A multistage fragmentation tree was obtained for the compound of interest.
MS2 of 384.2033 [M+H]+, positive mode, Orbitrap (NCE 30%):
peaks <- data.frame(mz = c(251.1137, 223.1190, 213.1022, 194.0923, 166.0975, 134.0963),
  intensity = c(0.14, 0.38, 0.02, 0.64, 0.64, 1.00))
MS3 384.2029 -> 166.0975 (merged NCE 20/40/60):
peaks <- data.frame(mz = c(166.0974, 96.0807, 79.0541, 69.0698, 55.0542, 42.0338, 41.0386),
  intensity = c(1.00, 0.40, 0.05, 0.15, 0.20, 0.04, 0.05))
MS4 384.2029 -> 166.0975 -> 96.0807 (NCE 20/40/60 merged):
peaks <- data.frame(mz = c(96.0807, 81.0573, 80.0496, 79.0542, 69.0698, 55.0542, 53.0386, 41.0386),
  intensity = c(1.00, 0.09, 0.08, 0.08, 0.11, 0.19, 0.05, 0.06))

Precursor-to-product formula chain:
C20H26N5O3+ -(C12H14N2O2)-> C8H12N3O+
Which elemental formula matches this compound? C20H25N5O3
SMILES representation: O=C(Cn1nc2n(c1=O)CCCCC2)NCC(=O)N1CCc2ccccc2C1
